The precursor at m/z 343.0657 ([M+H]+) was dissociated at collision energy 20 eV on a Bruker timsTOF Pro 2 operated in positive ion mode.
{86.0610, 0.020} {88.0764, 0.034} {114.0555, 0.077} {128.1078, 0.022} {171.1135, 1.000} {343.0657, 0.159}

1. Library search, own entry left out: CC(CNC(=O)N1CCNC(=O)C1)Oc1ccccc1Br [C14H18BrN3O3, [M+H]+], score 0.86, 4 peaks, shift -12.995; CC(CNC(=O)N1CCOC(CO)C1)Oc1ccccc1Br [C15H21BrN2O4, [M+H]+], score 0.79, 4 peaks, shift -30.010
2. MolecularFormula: C14H19BrN2O3
3. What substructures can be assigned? urea; benzene ring; aryl bromide
4. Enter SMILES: CC(CNC(=O)N1CCCCO1)Oc1ccccc1Br
